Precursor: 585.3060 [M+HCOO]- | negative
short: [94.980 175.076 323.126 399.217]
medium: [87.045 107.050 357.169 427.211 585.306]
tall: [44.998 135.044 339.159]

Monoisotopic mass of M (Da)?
540.3087
Which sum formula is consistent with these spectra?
C32H44O7
For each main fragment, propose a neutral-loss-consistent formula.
427.211 C25H31O6-; 357.169 C21H25O5-; 339.159 C21H23O4-; 135.044 C8H7O2-; 107.050 C7H7O-; 87.045 C4H7O2-; 44.998 CHO2-
Which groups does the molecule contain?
ester; ketone; alcohol; steroid-type tetracycle
SMILES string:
CC(C)C(=O)OCC(=O)C12OC(C3CCCCC3)OC1CC1C3CCC4=CC(=O)C=CC4(C)C3C(O)CC12C
Identified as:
Ciclesonide
Instrument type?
Orbitrap ID-X, MSn scans merged into one pseudo-MS2
Collision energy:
stepped or merged NCE 15/20/40/60
